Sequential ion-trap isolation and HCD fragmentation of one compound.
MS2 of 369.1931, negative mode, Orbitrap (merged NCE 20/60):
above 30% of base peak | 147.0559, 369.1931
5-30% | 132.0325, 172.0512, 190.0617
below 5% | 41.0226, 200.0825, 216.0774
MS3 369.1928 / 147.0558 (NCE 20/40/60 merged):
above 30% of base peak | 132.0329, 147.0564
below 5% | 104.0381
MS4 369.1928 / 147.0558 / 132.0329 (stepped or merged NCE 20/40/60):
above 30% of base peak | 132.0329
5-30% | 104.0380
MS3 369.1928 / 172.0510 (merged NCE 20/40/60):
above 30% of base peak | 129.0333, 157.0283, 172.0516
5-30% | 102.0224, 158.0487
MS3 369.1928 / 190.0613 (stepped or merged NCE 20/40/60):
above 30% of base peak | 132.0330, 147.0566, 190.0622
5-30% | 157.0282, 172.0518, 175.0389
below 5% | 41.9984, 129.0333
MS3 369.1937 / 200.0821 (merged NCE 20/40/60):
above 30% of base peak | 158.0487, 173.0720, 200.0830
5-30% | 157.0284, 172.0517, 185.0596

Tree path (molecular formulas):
C20H25N4O3-, minus C12H18N2O2 gives C8H7N2O-, minus CH3 gives C7H4N2O-
C20H25N4O3-, minus C11H19NO2 gives C9H6N3O-
C20H25N4O3-, minus C11H17NO gives C9H8N3O2-
C20H25N4O3-, minus C9H15NO2 gives C11H10N3O-
Question: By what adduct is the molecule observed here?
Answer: [M-H]-
Question: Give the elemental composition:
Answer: C20H26N4O3
Question: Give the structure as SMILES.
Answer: Cn1c(=O)[nH]c2ccc(C(=O)NC3CCN(C(=O)C4CCCCC4)C3)cc21
